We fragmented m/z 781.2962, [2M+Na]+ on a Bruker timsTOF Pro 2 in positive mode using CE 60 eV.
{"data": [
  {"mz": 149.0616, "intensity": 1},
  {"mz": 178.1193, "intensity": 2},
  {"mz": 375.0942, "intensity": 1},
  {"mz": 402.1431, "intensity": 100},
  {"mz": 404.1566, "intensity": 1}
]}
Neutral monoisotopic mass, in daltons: 379.1532
Which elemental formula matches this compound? C21H21N3O4
Parent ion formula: C42H42N6NaO8+
Assigned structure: O=C(CCCc1nc2ccccc2c(=O)[nH]1)NCCc1ccc2c(c1)OCO2
